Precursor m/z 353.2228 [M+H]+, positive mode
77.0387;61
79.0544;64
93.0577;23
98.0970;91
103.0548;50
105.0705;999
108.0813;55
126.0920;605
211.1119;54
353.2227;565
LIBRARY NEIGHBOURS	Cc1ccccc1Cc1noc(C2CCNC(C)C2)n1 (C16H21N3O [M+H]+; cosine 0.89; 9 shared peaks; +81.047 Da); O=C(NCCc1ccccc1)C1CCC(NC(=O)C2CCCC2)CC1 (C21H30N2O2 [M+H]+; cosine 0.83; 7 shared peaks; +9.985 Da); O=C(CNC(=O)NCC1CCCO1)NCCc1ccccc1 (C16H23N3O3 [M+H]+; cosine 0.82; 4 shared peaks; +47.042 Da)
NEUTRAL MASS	352.2151
FORMULA	C22H28N2O2
DIAGNOSTIC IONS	77.0387 = phenyl
SMILES	Cc1cccc(COc2ccc(CNC(=O)C3CCN(C)CC3)cc2)c1
INSTRUMENT	Bruker timsTOF Pro 2
COLLISION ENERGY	stepped 20/40/60 eV
CCS	196.7
